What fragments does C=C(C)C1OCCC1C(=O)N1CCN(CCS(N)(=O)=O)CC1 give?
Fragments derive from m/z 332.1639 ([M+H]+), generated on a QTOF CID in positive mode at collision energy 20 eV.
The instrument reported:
m/z 99.092 (5) (C5H11N2+), 111.092 (3) (C6H11N2+), 139.076 (25) (C8H11O2+), 139.087 (7) (C7H11N2O+), 177.070 (31) (C6H13N2O2S+), 178.068 (6), 192.080 (13) (C6H14N3O2S+), 194.096 (10), 220.075 (100) (C7H14N3O3S+), 246.127 (4) (C10H20N3O2S+), 262.123 (15) (C10H20N3O3S+), 332.164 (78) (C14H26N3O4S+).
